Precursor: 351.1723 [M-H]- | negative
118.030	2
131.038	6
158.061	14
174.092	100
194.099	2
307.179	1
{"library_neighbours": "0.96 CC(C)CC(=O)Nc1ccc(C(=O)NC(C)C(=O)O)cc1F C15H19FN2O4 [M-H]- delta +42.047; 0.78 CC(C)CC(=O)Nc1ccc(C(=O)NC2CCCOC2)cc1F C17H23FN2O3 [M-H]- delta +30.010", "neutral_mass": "352.1798", "candidate_formulas": "C18H25FN2O4 (-0.7 ppm), C13H26ClFN6O2 (+1.7 ppm), C15H26F2N2O5 (-4.0 ppm), C21H24F4 (-5.2 ppm); 47 CHNOPSFCl formulas within 10 ppm", "formula": "C18H25FN2O4", "name": "(2S,3S)-2-{[3-fluoro-4-(3-methylbutanamido)phenyl]formamido}-3-methylpentanoic acid", "smiles": "c1cc(NC(=O)CC(C)C)c(F)cc1C(=O)NC(C(=O)O)C(C)CC", "instrument": "Bruker timsTOF Pro 2", "collision_energy": "40 eV", "ccs": "198.9"}
